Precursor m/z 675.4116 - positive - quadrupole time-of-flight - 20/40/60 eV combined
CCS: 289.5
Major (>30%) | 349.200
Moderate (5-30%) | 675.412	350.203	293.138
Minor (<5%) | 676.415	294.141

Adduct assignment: [2M+Na]+. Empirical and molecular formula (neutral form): C19H26N4O. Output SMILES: Cc1ccccc1C1CCN(C(=O)c2ncn(C(C)(C)C)n2)CC1.
